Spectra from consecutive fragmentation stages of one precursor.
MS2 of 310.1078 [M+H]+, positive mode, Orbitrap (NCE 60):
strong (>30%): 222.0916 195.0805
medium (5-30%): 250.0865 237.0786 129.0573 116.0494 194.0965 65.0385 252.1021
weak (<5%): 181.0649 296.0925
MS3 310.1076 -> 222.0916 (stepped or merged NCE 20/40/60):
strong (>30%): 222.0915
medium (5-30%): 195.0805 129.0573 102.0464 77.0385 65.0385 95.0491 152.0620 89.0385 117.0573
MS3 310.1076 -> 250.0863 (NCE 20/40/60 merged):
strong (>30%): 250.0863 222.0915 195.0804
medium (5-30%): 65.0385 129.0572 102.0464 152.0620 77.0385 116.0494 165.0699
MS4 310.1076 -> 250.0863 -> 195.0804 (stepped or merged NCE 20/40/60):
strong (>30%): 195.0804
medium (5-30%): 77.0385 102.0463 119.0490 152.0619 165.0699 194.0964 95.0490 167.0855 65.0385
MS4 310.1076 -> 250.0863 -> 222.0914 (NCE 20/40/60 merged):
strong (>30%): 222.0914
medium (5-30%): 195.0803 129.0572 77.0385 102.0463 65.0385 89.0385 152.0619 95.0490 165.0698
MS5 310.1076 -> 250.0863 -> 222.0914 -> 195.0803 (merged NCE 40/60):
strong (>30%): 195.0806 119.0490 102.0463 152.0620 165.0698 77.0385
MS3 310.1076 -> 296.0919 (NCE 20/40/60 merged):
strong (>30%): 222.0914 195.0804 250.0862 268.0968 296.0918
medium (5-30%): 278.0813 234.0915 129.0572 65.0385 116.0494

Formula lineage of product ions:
C18H16NO4+ -(C3H4O3)-> C15H12NO+
C18H16NO4+ -(C2H4O2)-> C16H12NO2+ -(C2HNO)-> C14H11O+
C18H16NO4+ -(C2H4O2)-> C16H12NO2+ -(CO)-> C15H12NO+ -(CHN)-> C14H11O+
C18H16NO4+ -(CH2)-> C17H14NO4+
1. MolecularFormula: C18H15NO4
2. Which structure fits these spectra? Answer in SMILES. COC(=O)c1nc(C)c2cc(Oc3ccccc3)ccc2c1O
